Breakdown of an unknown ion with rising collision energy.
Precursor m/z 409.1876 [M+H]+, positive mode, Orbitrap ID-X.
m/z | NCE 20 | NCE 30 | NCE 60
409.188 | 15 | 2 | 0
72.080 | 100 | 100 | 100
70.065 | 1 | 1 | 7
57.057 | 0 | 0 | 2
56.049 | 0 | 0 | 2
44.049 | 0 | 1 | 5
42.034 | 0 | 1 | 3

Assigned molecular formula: C22H24N4O4. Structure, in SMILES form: CN(C)CCOc1cc(-c2cn[nH]c2)ccc1NC(=O)C1COc2ccccc2O1.
